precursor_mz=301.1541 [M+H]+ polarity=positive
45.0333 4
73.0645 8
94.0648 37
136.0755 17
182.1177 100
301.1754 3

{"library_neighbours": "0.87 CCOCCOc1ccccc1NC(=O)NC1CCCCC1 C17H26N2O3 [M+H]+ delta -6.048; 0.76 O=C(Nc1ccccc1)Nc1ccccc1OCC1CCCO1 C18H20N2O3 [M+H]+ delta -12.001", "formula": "C17H20N2O3", "fragments": "182.1177 C10H16NO2+, 136.0755 C8H10NO+, 94.0648 C6H8N+", "smiles": "c1cccc(OCCOCC)c1NC(=O)Nc1ccccc1", "name": "N-[2-(2-ethoxyethoxy)phenyl]-N'-phenylurea", "instrument": "Orbitrap ID-X", "collision_energy": "15% (normalized)"}
